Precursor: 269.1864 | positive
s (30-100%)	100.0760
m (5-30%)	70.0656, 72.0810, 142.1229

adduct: [M+H]+
formula: C14H24N2O3
fragments: 142.1229 C8H16NO+; 100.0760 C5H10NO+; 70.0656 C4H8N+
groups: amide; tertiary amine; morpholine
smiles: C(=O)(C1CN(C)CCO1)N1CCOC2CCCCC21
instrument: Bruker timsTOF Pro 2
collision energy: 40 eV
ccs: 161.9
